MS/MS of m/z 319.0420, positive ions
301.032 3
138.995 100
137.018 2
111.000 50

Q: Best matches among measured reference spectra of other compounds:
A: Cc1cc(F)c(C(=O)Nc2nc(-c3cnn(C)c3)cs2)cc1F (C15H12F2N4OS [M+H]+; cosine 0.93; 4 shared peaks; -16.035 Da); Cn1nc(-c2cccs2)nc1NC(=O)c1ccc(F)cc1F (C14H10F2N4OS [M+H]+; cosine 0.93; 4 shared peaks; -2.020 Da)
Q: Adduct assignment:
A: [M+H]+
Q: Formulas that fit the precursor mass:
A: C14H11ClN4OS (+1.6 ppm), C11H9ClF6N2 (-3.5 ppm), C13H15ClO5S (+5.8 ppm), C11H14F4O2S2 (-7.6 ppm), C10H13ClF2O7 (+9.2 ppm); 91 CHNOPSFCl formulas within 10 ppm
Q: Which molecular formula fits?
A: C14H11ClN4OS
Q: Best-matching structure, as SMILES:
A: c1sc(NC(=O)c2cccc(Cl)c2)nc1-c1cnn(C)c1
Q: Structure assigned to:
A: 3-chloro-N-[4-(1-methyl-1H-pyrazol-4-yl)-1,3-thiazol-2-yl]benzamide
Q: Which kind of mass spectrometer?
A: Bruker timsTOF Pro 2
Q: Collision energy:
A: 40 eV
Q: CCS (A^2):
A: 176.8
